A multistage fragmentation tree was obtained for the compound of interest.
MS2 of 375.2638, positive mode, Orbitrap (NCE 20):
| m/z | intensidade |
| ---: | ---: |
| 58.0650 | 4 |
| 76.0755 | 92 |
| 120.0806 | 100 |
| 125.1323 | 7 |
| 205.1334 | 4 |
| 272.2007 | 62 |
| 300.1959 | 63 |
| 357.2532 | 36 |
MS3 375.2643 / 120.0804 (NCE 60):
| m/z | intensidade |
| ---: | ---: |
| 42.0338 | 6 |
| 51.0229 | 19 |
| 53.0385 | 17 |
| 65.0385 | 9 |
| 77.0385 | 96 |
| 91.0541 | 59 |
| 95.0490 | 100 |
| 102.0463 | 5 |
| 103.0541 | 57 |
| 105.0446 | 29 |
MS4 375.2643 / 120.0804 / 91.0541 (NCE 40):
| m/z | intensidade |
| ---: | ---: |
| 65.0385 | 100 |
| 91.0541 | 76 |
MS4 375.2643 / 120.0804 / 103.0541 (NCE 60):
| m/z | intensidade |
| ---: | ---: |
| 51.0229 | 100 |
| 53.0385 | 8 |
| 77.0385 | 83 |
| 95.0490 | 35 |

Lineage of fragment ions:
C22H35N2O3+, minus C14H25NO3 gives C8H10N+, minus CH3N gives C7H7+
C22H35N2O3+, minus C14H25NO3 gives C8H10N+, minus H3N gives C8H7+
Adduct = [M+H]+
Formula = C22H34N2O3
Smiles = CC(CO)NC(=O)C(Cc1ccccc1)NC(=O)C1CCC(C(C)C)CC1
